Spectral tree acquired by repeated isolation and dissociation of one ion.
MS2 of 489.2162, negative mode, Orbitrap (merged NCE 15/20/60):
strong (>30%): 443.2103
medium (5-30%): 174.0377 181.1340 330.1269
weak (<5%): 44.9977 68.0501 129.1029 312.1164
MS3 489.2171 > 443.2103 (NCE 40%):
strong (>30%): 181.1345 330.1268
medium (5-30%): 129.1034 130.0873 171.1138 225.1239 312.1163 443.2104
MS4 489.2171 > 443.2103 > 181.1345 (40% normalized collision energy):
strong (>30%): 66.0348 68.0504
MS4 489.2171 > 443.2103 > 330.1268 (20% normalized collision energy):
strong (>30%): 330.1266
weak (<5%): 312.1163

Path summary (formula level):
C24H33N4O5S- -(CH2O2)-> C23H31N4O3S- -(C13H14N2O2S)-> C10H17N2O-
C24H33N4O5S- -(CH2O2)-> C23H31N4O3S- -(C6H11NO)-> C17H20N3O2S-
1. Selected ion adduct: [M+HCOO]-
2. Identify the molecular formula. C23H32N4O3S
3. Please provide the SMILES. Cc1ncsc1-c1ccc(C(C)NC(=O)C2CC(O)CN2C(=O)C(N)C(C)(C)C)cc1
4. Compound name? E3 ligase Ligand 1A
